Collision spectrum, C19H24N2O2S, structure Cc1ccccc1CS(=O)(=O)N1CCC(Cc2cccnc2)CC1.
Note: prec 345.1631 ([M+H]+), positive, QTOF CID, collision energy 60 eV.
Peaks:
105.070 <1.000>,
118.066 <0.227>,
77.039 <0.165>,
79.055 <0.152>,
82.066 <0.151>,
103.055 <0.142>,
132.081 <0.099>,
93.058 <0.091>
Collision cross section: 179.5
